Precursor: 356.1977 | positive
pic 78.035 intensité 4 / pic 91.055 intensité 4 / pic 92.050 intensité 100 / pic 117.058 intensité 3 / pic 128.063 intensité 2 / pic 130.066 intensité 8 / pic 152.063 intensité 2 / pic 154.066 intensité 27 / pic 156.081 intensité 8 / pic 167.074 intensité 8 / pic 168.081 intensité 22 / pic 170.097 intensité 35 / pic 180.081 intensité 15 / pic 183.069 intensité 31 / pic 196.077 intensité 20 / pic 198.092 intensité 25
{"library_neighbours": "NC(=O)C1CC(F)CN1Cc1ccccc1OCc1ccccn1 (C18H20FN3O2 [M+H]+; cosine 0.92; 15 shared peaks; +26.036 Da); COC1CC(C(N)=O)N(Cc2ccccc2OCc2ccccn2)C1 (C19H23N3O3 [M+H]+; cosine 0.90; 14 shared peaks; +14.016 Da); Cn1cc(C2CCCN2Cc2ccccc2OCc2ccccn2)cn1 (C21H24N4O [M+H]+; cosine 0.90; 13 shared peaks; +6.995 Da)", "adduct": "[M+H]+", "neutral_mass": "355.1896", "candidate_formulas": "C17H32ClF2NS (-2.2 ppm), C18H30NO4P (-2.3 ppm), C20H25N3O3 (+2.3 ppm); 43 CHNOPSFCl formulas within 10 ppm", "formula": "C20H25N3O3", "fragments": "198.092 C13H12NO+, 183.069 C12H9NO+, 170.097 C12H12N+, 154.066 C11H8N+, 92.050 C6H6N+", "smiles": "NC(=O)CC1(O)CCCN(Cc2ccccc2OCc2ccccn2)C1", "instrument": "Bruker timsTOF Pro 2", "collision_energy": "60 eV", "ccs": "178.8"}
